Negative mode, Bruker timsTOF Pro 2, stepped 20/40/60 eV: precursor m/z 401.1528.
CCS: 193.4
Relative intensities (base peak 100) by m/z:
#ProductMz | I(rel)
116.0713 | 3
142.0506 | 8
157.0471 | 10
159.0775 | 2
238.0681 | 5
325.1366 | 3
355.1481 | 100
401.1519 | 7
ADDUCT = [M+HCOO]-
NEUTRAL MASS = 356.1548
FRAGMENTS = 355.1481 C17H21F2N2O4-; 238.0681 C12H10F2NO2-; 157.0471 C8H7F2O-; 142.0506 C6H8NO3-; 116.0713 C5H10NO2-
FORMULA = C17H22F2N2O4
RDBE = 7
SMILES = O=C(NCC1(CO)COC1)NC1CCCc2cc(OC(F)F)ccc21
